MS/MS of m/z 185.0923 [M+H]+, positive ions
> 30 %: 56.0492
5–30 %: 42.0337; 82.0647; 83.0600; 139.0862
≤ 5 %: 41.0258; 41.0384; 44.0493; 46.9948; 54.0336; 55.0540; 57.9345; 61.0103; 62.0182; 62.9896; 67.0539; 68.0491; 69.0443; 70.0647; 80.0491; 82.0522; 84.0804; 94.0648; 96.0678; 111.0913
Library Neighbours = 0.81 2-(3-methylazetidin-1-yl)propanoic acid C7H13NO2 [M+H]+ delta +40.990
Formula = C8H12N2O3
Precursor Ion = C8H13N2O3+
Smiles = O=C(O)CN1CCN(C2CC2)C1=O
Instrument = Orbitrap ID-X
Collision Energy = NCE 60
